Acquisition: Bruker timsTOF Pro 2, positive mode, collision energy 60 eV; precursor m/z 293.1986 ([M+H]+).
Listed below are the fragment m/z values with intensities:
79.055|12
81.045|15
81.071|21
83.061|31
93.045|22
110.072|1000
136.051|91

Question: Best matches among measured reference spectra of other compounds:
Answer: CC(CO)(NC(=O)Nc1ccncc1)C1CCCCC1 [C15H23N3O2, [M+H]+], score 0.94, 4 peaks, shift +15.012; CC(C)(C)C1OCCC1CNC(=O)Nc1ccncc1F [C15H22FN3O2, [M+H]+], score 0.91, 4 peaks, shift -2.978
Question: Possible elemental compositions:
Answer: C12H25FN4O3 (+0.9 ppm), C15H24N4O2 (+4.8 ppm), C10H22F2N8 (-7.6 ppm); 11 CHNOPSFCl formulas within 10 ppm
Question: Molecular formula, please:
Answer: C15H24N4O2
Question: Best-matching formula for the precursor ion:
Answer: C15H25N4O2+
Question: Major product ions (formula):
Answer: 136.051 C6H6N3O+; 110.072 C5H8N3+; 83.061 C4H7N2+
Question: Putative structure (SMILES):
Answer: Cc1nnccc1NC(=O)NCCC1CCC(C)(C)CO1
